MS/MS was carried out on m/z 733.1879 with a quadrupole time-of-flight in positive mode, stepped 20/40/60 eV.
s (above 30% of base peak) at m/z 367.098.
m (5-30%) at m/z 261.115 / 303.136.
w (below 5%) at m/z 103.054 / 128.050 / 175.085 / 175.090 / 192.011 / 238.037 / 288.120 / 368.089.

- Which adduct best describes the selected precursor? [2M+H]+
- Formula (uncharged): C17H14N6O2S
- Annotated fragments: 128.050 C9H6N+
- Functional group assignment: sulfonamide; benzene ring; pyridine; pyrazole; pyrimidine
- SMILES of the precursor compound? Cn1cc(-c2ccnc(NS(=O)(=O)c3cccc4cnccc34)n2)cn1
